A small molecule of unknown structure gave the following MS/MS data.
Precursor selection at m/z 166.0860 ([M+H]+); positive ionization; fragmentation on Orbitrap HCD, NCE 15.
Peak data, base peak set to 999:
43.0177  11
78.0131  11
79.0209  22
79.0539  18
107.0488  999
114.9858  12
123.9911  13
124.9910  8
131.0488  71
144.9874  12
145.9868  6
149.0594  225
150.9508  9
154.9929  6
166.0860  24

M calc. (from [M+H]+): 166.0860 - 1.0073 = 165.0787 Da
We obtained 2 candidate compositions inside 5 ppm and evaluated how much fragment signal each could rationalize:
C9H11NO2 -1.5 ppm, 88%
C4H12ClN5 +3.6 ppm, 0%
Checked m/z 79.0539 again - fits C6H7+ under C9H11NO2, nothing fits under C4H12ClN5.
The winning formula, C9H11NO2, shows a -1.5 ppm deviation and RDBE 5.
How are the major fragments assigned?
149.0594 C9H9O2+, loss of ammonia (H3N)
131.0488 C9H7O+, loss of H5NO
Answer: C9H11NO2, NC(CC(=O)O)c1ccccc1
